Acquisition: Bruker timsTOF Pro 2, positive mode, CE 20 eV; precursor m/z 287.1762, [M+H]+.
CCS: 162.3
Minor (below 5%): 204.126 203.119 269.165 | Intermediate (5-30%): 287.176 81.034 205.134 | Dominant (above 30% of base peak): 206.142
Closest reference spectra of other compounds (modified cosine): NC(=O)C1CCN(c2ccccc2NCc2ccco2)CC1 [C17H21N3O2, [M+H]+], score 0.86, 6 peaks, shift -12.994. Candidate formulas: C17H22N2O2 (+2.8 ppm), C14H26ClF3 (+4.9 ppm), C11H24F2N2O4 (-5.2 ppm); 17 CHNOPSFCl formulas within 10 ppm. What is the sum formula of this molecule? C17H22N2O2. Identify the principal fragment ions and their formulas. 206.142 C12H18N2O+, 205.134 C12H17N2O+, 204.126 C12H16N2O+, 81.034 C5H5O+. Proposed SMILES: OCC1CCN(c2ccccc2NCc2ccco2)CC1.
